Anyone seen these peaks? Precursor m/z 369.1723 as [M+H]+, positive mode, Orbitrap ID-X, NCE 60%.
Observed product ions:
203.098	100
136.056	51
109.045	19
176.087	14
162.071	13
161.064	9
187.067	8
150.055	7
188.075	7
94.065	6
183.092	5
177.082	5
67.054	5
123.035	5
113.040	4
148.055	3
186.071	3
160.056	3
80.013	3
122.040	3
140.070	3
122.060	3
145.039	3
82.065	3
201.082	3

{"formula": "C20H21FN4O2", "groups": "amide, benzene ring, pyrazole, aryl fluoride", "smiles": "Cc1c(C(C)NC(=O)c2onc3c2CCCC3)cnn1-c1ccc(F)cc1"}
